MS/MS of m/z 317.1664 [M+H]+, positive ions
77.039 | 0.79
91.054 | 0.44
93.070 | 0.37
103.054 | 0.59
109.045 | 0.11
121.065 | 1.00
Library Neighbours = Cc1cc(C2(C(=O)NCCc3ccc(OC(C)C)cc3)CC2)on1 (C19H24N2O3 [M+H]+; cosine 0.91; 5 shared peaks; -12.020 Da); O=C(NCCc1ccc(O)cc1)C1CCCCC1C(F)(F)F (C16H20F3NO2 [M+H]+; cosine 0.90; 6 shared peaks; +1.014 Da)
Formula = C18H21FN2O2
Diagnostic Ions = 109.045 = fluorobenzyl; 91.054 = benzyl/tropylium; 77.039 = phenyl
Smiles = CCOc1ccc(C(C)NC(=O)NCc2ccccc2F)cc1
Instrument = Bruker timsTOF Pro 2
Collision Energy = 60 eV
Ccs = 174.7
